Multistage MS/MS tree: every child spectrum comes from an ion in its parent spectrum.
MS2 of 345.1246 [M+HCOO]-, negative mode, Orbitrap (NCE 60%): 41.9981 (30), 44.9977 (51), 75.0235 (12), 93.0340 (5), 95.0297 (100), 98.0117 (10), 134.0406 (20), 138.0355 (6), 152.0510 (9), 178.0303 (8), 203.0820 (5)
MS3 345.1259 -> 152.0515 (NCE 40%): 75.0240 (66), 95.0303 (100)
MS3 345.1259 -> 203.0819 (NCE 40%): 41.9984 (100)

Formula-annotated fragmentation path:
C18H18FN2O4- -(C10H11NO3)-> C8H7FNO-
C18H18FN2O4- -(C7H7FO2)-> C11H11N2O2-
Q: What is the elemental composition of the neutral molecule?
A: C17H17FN2O2
Q: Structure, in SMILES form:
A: c1(F)cccc(C(=O)NCC(=O)NC(C)c2ccccc2)c1
